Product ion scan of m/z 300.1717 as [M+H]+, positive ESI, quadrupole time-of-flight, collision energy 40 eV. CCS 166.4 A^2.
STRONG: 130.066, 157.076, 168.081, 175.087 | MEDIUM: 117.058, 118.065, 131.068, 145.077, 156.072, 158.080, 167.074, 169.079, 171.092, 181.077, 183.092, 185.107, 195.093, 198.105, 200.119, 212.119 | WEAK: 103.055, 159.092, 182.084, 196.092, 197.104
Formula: C17H21N3O2
Name: (2S,3S)-N-(oxolan-3-yl)-2-(1-phenyl-1H-pyrazol-5-yl)oxolan-3-amine
Smiles: c1ccc(-n2nccc2C2OCCC2NC2CCOC2)cc1
